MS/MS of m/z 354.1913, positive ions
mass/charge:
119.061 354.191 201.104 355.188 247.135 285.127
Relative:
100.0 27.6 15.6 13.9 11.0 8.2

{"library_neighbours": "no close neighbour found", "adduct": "[M+Na]+", "candidate_formulas": "C15H30N3O3P (-1.2 ppm), C17H25N5O2 (+3.8 ppm), C22H25N3 (-8.4 ppm); 16 CHNOPSFCl formulas within 10 ppm", "formula": "C17H25N5O2", "precursor_ion": "C17H25N5NaO2+", "fragments": "201.104 C12H13N2O+, 119.061 C7H7N2+", "smiles": "COc1cccc(CNCC2OCCN(C)C2c2ccnn2C)n1", "name": "[(6-methoxypyridin-2-yl)methyl]({[(2S,3S)-4-methyl-3-(1-methyl-1H-pyrazol-5-yl)morpholin-2-yl]methyl})amine", "instrument": "Bruker timsTOF Pro 2", "collision_energy": "20 eV", "ccs": "195.6"}
